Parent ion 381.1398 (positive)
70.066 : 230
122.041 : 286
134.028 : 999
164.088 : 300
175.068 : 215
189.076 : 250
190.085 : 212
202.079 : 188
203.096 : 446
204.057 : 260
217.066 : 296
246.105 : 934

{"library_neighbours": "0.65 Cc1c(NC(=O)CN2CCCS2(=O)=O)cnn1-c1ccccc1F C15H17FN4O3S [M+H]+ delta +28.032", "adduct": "[M+H]+", "formula": "C17H21FN4O3S", "fragments": "246.105 C13H13FN3O+; 204.057 C10H7FN3O+; 202.079 C11H9FN3+; 175.068 C10H8FN2+; 134.028 C4H8NO2S+; 70.066 C4H8N+", "smiles": "CCCc1c(NC(=O)CN2CCCS2(=O)=O)cnn1-c1ccc(F)cc1", "instrument": "Bruker timsTOF Pro 2", "collision_energy": "60 eV", "ccs": "188.4"}
